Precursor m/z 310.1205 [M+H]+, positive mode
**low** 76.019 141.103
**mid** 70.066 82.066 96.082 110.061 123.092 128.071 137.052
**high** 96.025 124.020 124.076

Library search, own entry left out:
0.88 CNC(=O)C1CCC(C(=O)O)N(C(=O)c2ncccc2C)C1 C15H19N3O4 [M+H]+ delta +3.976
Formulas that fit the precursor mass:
C15H20NO4P (+0.7 ppm), C14H16FN3O4 (+2.4 ppm), C11H16N7O2P (+9.4 ppm); 37 CHNOPSFCl formulas within 10 ppm
Molecular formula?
C14H16FN3O4
Annotated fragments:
137.052 C7H6FN2+; 128.071 C6H10NO2+; 124.020 C6H3FNO+; 110.061 C6H8NO+; 96.082 C6H10N+; 96.025 C5H3FN+; 82.066 C5H8N+; 70.066 C4H8N+
Which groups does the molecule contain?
carboxylic acid; amide; pyridine; piperidine; aryl fluoride
Identify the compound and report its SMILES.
CNC(=O)C1CCC(C(=O)O)N(C(=O)c2ccc(F)cn2)C1
Instrument:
Bruker timsTOF Pro 2
CE:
40 eV
CCS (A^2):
164.5
